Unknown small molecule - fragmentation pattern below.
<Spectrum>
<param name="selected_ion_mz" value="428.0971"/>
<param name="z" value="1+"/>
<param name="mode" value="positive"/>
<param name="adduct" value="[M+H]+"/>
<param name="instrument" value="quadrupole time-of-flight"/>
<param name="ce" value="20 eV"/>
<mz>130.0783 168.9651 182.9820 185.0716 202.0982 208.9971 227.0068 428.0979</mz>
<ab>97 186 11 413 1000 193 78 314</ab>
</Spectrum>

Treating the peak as [M+H]+ leaves a neutral of 428.0971 - 1.0073 = 427.0898 Da.
Elemental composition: C21H22BrN3O2, +0.7 ppm, RDBE 12.
Peak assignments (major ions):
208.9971 C10H10Br+, loss of C11H13N3O2
202.0982 C11H12N3O+, loss of C10H11BrO
185.0716 C11H9N2O+, loss of C10H14BrNO
168.9651 C7H6Br+, loss of C14H17N3O2
130.0783 C10H10+, loss of C11H13BrN3O2
Substructures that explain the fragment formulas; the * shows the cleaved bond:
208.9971 *CC(C)C(*)c1ccc(Br)cc1
202.0982 *NC(=O)c1cnn(-c2ccccc2)c1C
185.0716 *C(=O)c1cnn(-c2ccccc2)c1C
168.9651 *C(*)c1ccc(Br)cc1
So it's Cc1c(C(=O)NC(c2ccc(Br)cc2)C(C)CO)cnn1-c1ccccc1, which fits C21H22BrN3O2.
